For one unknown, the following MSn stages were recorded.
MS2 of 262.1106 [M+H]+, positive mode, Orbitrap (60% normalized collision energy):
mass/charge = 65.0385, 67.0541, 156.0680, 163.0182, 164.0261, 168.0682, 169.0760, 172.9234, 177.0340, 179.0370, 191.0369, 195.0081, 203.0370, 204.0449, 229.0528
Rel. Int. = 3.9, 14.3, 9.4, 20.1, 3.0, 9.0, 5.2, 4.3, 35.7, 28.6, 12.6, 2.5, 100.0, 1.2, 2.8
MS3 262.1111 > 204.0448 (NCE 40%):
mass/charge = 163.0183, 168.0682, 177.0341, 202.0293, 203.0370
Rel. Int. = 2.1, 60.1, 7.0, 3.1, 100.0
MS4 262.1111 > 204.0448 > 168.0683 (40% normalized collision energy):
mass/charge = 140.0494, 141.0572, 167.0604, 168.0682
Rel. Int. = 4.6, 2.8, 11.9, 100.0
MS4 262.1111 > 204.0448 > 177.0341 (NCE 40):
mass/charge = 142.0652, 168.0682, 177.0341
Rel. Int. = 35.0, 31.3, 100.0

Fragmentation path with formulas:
C14H17ClN3+ -(C3H8N)-> C11H9ClN2+ -(ClH)-> C11H8N2+
C14H17ClN3+ -(C3H8N)-> C11H9ClN2+ -(CHN)-> C10H8ClN+
1. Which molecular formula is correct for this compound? C14H16ClN3
2. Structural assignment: NC(CNc1ccnc2cc(Cl)ccc12)C1CC1
